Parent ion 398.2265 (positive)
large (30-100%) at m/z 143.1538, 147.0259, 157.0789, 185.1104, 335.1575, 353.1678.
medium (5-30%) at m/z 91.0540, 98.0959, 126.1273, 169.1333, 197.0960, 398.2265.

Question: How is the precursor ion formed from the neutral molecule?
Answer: [M+H]+
Question: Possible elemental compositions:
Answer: C23H31N3OS (+1.1 ppm), C12H28FN9O5 (-1.3 ppm), C15H27N9O4 (+1.6 ppm), C20H29F2N3O3 (+3.8 ppm); 28 CHNOPSFCl formulas within 5 ppm
Question: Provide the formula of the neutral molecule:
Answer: C23H31N3OS
Question: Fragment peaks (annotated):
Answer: 353.1678 C21H25N2OS+; 335.1575 C21H23N2S+; 185.1104 C9H17N2S+; 157.0789 C7H13N2S+; 143.1538 C8H19N2+
Question: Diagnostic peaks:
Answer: 91.0540 = benzyl/tropylium
Question: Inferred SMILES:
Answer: c1ccc(C(NC(=S)NC2CCCCC2N(C)C)C(O)c2ccccc2)cc1
Question: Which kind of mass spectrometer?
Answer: Orbitrap ID-X
Question: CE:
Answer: NCE 30
